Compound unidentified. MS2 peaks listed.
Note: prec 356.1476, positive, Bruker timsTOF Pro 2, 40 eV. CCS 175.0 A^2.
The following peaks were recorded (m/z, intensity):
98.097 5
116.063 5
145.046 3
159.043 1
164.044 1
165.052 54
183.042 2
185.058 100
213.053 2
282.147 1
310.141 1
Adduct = [M+H]+
Neutral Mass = 355.1395
Formula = C18H20F3NO3
Rdbe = 8
Smiles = CC1CC(C(=O)O)CN(C(=O)C2(c3cccc(C(F)(F)F)c3)CC2)C1
